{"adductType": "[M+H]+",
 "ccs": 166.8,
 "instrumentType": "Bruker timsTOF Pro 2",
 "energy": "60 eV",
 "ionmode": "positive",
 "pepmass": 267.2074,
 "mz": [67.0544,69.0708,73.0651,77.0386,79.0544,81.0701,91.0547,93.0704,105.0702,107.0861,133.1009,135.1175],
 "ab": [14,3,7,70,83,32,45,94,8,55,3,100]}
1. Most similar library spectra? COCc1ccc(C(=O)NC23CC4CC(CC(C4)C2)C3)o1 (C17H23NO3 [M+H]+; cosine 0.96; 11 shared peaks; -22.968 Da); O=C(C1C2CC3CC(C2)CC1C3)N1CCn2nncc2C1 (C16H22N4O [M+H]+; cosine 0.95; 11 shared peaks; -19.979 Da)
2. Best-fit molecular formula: C15H26N2O2
3. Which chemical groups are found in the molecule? alcohol, urea
4. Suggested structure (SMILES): CC(C)(CO)NC(=O)NC12CC3CC(CC(C3)C1)C2
